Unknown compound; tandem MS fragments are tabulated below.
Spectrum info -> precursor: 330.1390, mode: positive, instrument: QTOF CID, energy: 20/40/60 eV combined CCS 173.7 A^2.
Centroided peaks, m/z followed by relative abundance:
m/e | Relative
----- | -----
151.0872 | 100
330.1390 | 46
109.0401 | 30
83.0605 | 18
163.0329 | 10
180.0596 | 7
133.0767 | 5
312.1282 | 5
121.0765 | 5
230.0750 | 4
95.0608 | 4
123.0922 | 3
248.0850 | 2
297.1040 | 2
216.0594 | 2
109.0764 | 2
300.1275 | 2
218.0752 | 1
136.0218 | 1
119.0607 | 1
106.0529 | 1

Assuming [M+H]+, subtracting the adduct gives 330.1390 - 1.0073 = 329.1317 Da for the neutral.
Filtering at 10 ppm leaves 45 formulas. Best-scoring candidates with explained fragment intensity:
C16H19N5OS +2.1 ppm, 100%
C15H21ClFN3O2 +3.3 ppm, 99%
C13H17F2N5O3 +5.4 ppm, 95%
The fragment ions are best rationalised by C16H19N5OS (delta +2.1 ppm, RDBE 10).
Main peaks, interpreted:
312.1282 C16H18N5S+, loss of water (H2O)
180.0596 C8H10N3S+, loss of C8H10N2O
163.0329 C8H7N2S+, loss of C8H13N3O
151.0872 C8H11N2O+, loss of C8H9N3S
133.0767 C8H9N2+, loss of C8H11N3OS
109.0401 C5H5N2O+, loss of C11H15N3S
83.0605 C4H7N2+, loss of C12H13N3OS
So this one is 2,5-dimethyl-N-[(2S,3S)-2-(1-methyl-1H-imidazol-2-yl)oxolan-3-yl]thieno[2,3-d]pyrimidin-4-amine, C16H19N5OS, with SMILES Cc1nc(NC2CCOC2c2nccn2C)c2c(C)csc2n1.
